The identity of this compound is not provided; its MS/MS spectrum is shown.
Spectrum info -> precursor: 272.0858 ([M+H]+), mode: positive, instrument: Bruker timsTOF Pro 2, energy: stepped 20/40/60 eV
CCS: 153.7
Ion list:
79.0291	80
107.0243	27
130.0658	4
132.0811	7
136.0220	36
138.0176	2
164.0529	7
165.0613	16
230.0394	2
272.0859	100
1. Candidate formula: C14H13N3OS
2. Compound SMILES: O=C(c1cnccn1)N1CCCSc2ccccc21
3. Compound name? 5-(pyrazine-2-carbonyl)-2,3,4,5-tetrahydro-1,5-benzothiazepine
